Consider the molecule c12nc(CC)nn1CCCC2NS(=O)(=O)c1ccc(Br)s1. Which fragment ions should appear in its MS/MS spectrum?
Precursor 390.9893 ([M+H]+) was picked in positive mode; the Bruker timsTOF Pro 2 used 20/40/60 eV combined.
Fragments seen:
strong (>30%): 150.103 [C8H12N3+] 390.990 [C12H16BrN4O2S2+]
medium (5-30%): 68.050 [C4H6N+] 83.060
weak (<5%): 95.060 [C5H7N2+]
Ion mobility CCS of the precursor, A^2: 178.4
